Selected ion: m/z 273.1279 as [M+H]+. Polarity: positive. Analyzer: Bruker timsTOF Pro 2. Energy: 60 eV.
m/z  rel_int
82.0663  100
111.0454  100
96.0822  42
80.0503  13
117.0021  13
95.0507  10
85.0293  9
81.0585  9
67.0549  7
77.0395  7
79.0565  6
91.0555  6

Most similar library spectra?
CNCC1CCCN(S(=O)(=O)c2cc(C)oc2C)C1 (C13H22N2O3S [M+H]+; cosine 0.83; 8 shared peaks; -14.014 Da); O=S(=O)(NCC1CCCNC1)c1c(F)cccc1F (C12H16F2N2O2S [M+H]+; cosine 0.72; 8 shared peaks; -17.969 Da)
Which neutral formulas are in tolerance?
C12H17F5O (+2.5 ppm), C9H19ClF2N4O (-3.4 ppm), C12H20N2O3S (+4.3 ppm), C10H22F2N2S2 (+5.1 ppm); 25 CHNOPSFCl formulas within 10 ppm
Which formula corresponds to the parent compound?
C12H20N2O3S
Major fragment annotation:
117.0021 C4H5O2S+, 96.0822 C6H10N+, 95.0507 C6H7O+, 82.0663 C5H8N+, 80.0503 C5H6N+
2D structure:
Cc1cc(S(=O)(=O)N2CCC(N)CC2C)c(C)o1
